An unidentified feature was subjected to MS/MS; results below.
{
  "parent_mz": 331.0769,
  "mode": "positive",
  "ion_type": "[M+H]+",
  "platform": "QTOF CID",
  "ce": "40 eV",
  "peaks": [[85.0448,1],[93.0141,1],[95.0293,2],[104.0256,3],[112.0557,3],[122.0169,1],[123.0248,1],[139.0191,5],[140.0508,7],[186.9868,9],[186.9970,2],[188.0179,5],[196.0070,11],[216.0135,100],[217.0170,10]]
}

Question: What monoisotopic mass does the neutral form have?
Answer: 330.0686
Question: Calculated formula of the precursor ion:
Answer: C13H16FN2O5S+
Question: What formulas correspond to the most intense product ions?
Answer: 216.0135 C8H7FNO3S+; 188.0179 C7H7FNO2S+; 186.9868 C7H4FO3S+
Question: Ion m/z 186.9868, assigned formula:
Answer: C7H4FO3S+
Question: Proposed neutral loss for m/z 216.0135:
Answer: C5H9NO2
Question: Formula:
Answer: C13H15FN2O5S
Question: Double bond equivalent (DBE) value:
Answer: 7
Question: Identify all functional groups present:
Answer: carboxylic acid, amide, sulfonamide, benzene ring, pyrrolidine, aryl fluoride
Question: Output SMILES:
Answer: CNS(=O)(=O)c1cc(C(=O)N2CCCC2C(=O)O)ccc1F
Question: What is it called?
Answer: 1-[4-fluoro-3-(methylsulfamoyl)benzoyl]pyrrolidine-2-carboxylic acid
